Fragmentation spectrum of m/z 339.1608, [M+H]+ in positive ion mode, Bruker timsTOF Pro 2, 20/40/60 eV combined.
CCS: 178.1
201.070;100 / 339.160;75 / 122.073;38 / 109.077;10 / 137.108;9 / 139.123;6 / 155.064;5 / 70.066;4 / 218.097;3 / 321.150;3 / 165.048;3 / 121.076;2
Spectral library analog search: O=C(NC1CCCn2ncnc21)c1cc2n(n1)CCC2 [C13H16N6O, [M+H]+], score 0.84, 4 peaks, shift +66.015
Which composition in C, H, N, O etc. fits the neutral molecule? C14H22N6O2S
Annotate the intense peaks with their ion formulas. 201.070 C8H13N2O2S+, 137.108 C8H13N2+, 109.077 C6H9N2+
Tentative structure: CCc1nn(C)c(CC)c1S(=O)(=O)NC1CCCn2ncnc21
Identified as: 3,5-diethyl-1-methyl-N-{5H,6H,7H,8H-[1,2,4]triazolo[1,5-a]pyridin-8-yl}-1H-pyrazole-4-sulfonamide
